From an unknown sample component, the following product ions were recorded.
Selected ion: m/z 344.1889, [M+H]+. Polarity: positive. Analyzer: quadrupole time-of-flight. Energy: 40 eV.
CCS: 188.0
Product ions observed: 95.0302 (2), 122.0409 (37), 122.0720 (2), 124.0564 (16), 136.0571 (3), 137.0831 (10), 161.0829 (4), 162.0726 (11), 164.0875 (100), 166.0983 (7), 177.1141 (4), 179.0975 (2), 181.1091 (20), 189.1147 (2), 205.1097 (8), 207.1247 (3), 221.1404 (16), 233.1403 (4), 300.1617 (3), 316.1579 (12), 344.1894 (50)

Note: [M+H]+ assumed; M = 344.1889 - 1.0073 = 343.1816 Da.
Taking C18H22FN5O from the 36 candidates at 10 ppm (+2.3 ppm error, RDBE 10).
Interpretation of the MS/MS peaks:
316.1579 C16H19FN5O+, loss of ethylene (C2H4)
221.1404 C11H17N4O+, loss of C7H6FN
205.1097 C10H13N4O+, loss of C8H10FN
181.1091 C8H13N4O+, loss of C10H10FN
166.0983 C8H12N3O+, loss of C10H11FN2
164.0875 C10H11FN+, loss of C8H12N4O
162.0726 C10H9FN+, loss of C8H14N4O
124.0564 C7H7FN+, loss of C11H16N4O
122.0409 C7H5FN+, loss of C11H18N4O
Interpreted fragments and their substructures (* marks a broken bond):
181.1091 *Nc1ccnc(N2CCOCC2)n1
166.0983 *c1ccnc(N2CCOCC2)n1
164.0875 *C1CCN(c2ccccc2F)C1
162.0726 *C1CCN(c2ccccc2F)C1
Answer: N-[1-(2-fluorophenyl)pyrrolidin-3-yl]-2-(morpholin-4-yl)pyrimidin-4-amine; C18H22FN5O; Fc1ccccc1N1CCC(Nc2ccnc(N3CCOCC3)n2)C1
